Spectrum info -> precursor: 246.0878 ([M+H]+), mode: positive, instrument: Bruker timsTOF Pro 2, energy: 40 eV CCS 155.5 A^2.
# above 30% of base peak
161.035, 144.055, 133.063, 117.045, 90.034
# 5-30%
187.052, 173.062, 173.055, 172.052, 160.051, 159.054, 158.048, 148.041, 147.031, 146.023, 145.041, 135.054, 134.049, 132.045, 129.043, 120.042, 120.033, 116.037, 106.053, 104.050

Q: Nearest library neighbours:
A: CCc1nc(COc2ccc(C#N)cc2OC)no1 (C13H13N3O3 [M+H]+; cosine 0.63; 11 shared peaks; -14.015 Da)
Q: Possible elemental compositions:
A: C12H11N3O3 (+2.0 ppm), C12H14ClF2N (+9.1 ppm), C7H17FNO5P (-9.4 ppm); 18 CHNOPSFCl formulas within 10 ppm
Q: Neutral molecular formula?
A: C12H11N3O3
Q: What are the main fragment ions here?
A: 187.052 C10H7N2O2+; 172.052 C9H6N3O+; 158.048 C9H6N2O+; 148.041 C8H6NO2+; 90.034 C6H4N+
Q: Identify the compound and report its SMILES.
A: COc1cc(C#N)ccc1OCc1noc(C)n1
